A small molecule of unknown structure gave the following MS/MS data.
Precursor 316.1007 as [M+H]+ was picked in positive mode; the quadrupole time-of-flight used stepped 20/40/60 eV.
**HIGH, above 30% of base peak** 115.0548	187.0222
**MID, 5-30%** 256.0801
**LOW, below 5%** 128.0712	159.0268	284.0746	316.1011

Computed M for [M+H]+: 316.1007 - 1.0073 = 315.0934
Q: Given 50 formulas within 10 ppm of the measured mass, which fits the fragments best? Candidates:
C17H17NO3S +1.6 ppm, 100%
C11H18N5O2PS +4.9 ppm, 100%
C10H14FN7O2S +6.5 ppm, 100%
Tie-break: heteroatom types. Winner C17H17NO3S (+1.6 ppm, RDBE 10); runner-up C11H18N5O2PS needs more element kinds.
Observed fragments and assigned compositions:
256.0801 C15H14NOS+, loss of C2H4O2
187.0222 C11H7OS+, loss of C6H11NO2
159.0268 C10H7S+, loss of C7H11NO3
Interpreted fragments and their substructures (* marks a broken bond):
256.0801 *C1CCCN1C(=O)c1cc(-c2ccccc2)cs1
187.0222 *C(=O)c1cc(-c2ccccc2)cs1
159.0268 *c1cc(-c2ccccc2)cs1
Pretty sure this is COC(=O)C1CCCN1C(=O)c1cc(-c2ccccc2)cs1 - formula checks out as C17H17NO3S.
